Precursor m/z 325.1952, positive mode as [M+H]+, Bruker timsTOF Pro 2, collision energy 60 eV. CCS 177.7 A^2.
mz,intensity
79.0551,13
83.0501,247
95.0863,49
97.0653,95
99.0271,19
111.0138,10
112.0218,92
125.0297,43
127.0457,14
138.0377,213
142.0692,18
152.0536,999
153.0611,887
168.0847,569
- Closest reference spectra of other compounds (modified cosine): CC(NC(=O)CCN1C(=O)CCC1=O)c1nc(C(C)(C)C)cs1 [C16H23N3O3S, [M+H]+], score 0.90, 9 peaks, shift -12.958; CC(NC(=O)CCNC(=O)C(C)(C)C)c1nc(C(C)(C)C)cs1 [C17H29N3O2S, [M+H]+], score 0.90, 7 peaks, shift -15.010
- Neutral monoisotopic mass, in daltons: 324.1871
- What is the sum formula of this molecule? C17H28N2O2S
- Peak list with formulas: 168.0847 C9H14NS+; 153.0611 C8H11NS+; 152.0536 C8H10NS+; 138.0377 C7H8NS+; 112.0218 C5H6NS+; 97.0653 C6H9O+; 95.0863 C7H11+; 83.0501 C5H7O+
- SMILES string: CC(NC(=O)C(C)C1CCOCC1)c1nc(C(C)(C)C)cs1
